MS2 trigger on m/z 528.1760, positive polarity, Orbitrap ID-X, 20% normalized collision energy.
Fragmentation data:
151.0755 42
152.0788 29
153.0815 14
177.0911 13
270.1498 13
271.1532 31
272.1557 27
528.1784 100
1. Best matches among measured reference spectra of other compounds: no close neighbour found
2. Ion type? [M]+
3. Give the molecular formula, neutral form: C29H26N3O7+
4. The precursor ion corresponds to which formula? C29H26N3O7+
5. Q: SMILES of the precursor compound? CN(C)c1ccc2c(-c3ccc(C(=O)ON4C(=O)CCC4=O)cc3C(=O)O)c3ccc(=[N+](C)C)cc-3oc2c1
